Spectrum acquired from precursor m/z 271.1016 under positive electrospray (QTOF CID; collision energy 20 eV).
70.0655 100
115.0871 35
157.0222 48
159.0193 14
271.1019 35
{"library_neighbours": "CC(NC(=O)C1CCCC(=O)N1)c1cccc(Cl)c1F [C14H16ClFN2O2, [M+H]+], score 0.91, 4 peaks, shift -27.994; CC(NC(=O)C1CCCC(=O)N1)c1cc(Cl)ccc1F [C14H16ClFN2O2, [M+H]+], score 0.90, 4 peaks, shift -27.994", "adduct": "[M+H]+", "candidate_formulas": "C13H16ClFN2O (+3.0 ppm), C13H18O4S (+6.5 ppm), C11H20F2OS2 (+7.3 ppm); 27 CHNOPSFCl formulas within 10 ppm", "formula": "C13H16ClFN2O", "diagnostic_ions": "70.0655 = pyrrolinium (proline/pyrrolidine immonium)", "smiles": "CC(NC(=O)C1CCCN1)c1ccc(Cl)c(F)c1", "name": "N-[1-(4-chloro-3-fluorophenyl)ethyl]pyrrolidine-2-carboxamide"}
